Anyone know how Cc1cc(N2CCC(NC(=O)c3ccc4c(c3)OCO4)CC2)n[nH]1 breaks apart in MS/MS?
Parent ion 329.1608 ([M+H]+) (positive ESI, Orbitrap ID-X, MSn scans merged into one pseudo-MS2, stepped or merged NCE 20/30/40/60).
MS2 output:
    55.054 6 C4H7+
    65.038 50 C5H5+
    81.045 4 C4H5N2+
    82.052 4 C4H6N2+
    83.060 4 C4H7N2+
    108.055 5 C5H6N3+
    110.071 65 C5H8N3+
    121.028 15 C7H5O2+
    136.087 11 C7H10N3+
    149.023 100 C8H5O3+
    164.118 91 C9H14N3+
    329.160 93 C17H21N4O3+
